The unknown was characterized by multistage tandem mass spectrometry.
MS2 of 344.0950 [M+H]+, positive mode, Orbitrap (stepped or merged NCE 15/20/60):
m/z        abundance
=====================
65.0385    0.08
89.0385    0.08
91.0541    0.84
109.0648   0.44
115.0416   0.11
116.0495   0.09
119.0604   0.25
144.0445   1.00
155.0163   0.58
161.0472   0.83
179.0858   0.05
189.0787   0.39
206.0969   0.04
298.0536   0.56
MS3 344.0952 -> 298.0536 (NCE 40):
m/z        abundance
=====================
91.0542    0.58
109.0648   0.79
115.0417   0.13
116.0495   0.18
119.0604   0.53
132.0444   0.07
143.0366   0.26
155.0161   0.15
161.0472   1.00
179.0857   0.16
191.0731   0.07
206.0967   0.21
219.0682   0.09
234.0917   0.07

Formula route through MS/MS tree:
C18H18NO4S+ -(C2H6O)-> C16H12NO3S+
{"formula": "C18H17NO4S", "smiles": "CCOC(=O)c1cc2ccccc2n1S(=O)(=O)c1ccc(C)cc1", "name": "NOD-IN-1"}
